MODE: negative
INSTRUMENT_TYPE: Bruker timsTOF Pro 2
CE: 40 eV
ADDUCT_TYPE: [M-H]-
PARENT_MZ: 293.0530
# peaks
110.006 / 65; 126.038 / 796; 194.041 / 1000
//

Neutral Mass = 294.0609
Candidate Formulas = C9H10ClF3N6 (-1.6 ppm), C12H14N4OS2 (-2.1 ppm), C7H14F4N4S2 (+2.3 ppm), C12H8F6N2 (+3.8 ppm), C8H15Cl2F3N4 (-7.9 ppm); 64 CHNOPSFCl formulas within 10 ppm
Formula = C12H14N4OS2
Rdbe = 8
Groups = urea, thiophene
Smiles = CN(Cc1cccs1)C(=O)Nc1nnc(C2CC2)s1
